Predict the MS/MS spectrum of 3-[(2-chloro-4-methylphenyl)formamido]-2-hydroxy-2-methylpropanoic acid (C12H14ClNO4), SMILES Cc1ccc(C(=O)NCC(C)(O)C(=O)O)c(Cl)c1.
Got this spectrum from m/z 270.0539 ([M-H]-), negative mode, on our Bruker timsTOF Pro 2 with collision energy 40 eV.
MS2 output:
m/z	Relative %	assignment
70.029	27	C3H4NO-
87.009	9	C3H3O3-
98.025	100	C4H4NO2-
116.050	9	C8H6N-
125.016	3	C7H6Cl-
126.019	27	C5H4NO3-
146.061	32	C9H8NO-
168.023	5
173.046	8	C10H7NO2-
174.055	4	C10H8NO2-
188.069	3	C11H10NO2-
208.051	4	C11H11ClNO-
216.065	2	C12H10NO3-
224.046	2	C11H11ClNO2-
270.053	5	C12H13ClNO4-
Collision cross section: 164.1
